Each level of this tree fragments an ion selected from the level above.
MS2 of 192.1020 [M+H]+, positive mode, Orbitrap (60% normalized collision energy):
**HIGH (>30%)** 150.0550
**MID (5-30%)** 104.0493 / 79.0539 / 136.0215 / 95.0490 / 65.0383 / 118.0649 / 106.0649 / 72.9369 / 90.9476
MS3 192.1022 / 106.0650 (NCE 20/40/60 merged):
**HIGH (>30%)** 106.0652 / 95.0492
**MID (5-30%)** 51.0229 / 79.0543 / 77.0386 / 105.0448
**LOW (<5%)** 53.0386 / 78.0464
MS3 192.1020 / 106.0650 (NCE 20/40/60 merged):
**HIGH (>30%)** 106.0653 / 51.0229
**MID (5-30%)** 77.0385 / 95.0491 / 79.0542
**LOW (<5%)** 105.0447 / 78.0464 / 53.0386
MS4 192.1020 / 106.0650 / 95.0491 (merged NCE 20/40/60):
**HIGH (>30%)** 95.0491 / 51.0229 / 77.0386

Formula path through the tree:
C11H14NO2+, minus C4H6O2 gives C7H8N+
C11H14NO2+, minus C4H6O2 gives C7H8N+
Formula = C11H13NO2
Smiles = c1cc(C(=O)O)cc(N2CCCC2)c1
